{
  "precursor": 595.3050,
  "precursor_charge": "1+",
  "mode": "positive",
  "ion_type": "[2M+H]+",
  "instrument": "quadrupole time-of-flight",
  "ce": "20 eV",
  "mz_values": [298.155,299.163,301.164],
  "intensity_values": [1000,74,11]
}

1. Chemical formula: C17H19N3O2
